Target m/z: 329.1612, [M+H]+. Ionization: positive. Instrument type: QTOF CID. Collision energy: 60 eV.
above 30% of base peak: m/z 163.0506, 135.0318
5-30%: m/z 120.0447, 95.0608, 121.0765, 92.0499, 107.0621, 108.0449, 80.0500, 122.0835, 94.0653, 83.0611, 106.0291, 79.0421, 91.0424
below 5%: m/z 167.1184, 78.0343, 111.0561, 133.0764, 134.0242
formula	C17H20N4O3
smiles	Cn1nccc1C1OCCCC1CNc1ccc2oc(=O)[nH]c2c1
